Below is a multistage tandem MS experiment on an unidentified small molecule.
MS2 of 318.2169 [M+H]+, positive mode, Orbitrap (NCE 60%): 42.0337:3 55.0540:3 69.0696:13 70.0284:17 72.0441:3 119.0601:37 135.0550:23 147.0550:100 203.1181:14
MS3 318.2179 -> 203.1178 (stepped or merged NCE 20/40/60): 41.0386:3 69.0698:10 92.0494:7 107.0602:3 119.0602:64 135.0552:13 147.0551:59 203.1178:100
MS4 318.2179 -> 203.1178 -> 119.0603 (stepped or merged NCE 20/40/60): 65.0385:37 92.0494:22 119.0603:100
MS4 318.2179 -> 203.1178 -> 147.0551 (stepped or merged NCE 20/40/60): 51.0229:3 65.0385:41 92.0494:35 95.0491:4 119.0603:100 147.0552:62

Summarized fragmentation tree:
C18H28N3O2+ -(C6H13NO)-> C12H15N2O+ -(C5H8O)-> C7H7N2+
C18H28N3O2+ -(C6H13NO)-> C12H15N2O+ -(C4H8)-> C8H7N2O+
Formula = C18H27N3O2
Smiles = CC1COCCN(C(=O)Nc2ccccc2N2CCCCC2)C1
